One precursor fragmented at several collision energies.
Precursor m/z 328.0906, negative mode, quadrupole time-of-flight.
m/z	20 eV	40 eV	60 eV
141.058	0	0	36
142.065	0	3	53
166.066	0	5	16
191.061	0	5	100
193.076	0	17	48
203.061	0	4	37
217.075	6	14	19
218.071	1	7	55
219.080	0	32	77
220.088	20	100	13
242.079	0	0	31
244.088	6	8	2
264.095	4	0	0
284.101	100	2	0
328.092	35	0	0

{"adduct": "[M-H]-", "fragments": "284.101 C16H12F2N3-; 220.088 C14H10N3-; 218.071 C14H8N3-; 217.075 C15H9N2-; 203.061 C14H7N2-; 166.066 C12H8N-", "formula": "C17H13F2N3O2", "smiles": "O=C(O)c1ccc2nc(C=Cc3cnn(CC(F)F)c3)ccc2c1"}
